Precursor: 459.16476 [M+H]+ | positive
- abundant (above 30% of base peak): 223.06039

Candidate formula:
C24H26O9
What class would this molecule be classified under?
Benzophenones
SMILES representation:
c1(OC)cc(OC)c(C(=O)c2c(OC)cc3c(c2O)C2CCCC(C)(O3)O2)c(C(=O)OC)c1
Instrument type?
Orbitrap ID-X
Collision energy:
NCE 20
